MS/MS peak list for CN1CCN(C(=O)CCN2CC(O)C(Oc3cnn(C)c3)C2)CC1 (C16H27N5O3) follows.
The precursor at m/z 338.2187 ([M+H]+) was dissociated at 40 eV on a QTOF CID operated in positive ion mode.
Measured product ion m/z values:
-----
82.0658,23 C5H8N+
98.0607,12 C5H8NO+
99.0682,10
111.0558,2 C5H7N2O+
196.1084,100 C9H14N3O2+
-----
Collision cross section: 188.1
